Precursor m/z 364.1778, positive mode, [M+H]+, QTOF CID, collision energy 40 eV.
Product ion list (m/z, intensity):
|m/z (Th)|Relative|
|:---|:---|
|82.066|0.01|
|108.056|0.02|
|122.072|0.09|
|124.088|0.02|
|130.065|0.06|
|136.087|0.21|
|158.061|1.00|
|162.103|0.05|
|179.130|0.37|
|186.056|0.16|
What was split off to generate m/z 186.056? C9H14N4. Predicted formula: C20H21N5O2. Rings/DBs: 13. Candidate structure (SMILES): O=C(Cc1cc2ccccc2[nH]c1=O)N1CCCN(c2cccnn2)CC1.
